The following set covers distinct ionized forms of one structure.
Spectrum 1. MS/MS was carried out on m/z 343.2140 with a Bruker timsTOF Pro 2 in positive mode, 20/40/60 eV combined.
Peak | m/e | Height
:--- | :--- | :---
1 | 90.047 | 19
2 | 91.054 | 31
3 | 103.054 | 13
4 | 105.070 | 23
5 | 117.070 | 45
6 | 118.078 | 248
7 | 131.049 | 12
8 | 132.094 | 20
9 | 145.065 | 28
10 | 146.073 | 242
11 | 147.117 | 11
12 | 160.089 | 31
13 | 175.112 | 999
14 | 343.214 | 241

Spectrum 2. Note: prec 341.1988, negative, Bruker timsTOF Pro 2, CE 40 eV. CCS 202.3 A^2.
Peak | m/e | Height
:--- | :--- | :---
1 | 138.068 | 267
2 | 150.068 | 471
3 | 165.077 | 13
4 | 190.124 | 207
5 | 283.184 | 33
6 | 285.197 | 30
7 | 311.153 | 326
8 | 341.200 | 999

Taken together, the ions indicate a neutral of 342.2067 from 343.2140 as [M+H]+, 342.2061 from 341.1988 as [M-H]-.
FORMULA: C19H26N4O2
FRAGMENTS: from the [M-H]- precursor, 311.153 C17H19N4O2-; 190.124 C12H16NO-; 150.068 C7H8N3O-; 138.068 C6H8N3O-
SMILES: CCC(C)(C)c1ccc(C(=O)N2CCC(c3nc(=O)[nH][nH]3)CC2)cc1
NAME: 5-{1-[4-(2-methylbutan-2-yl)benzoyl]piperidin-4-yl}-2,3-dihydro-1H-1,2,4-triazol-3-one
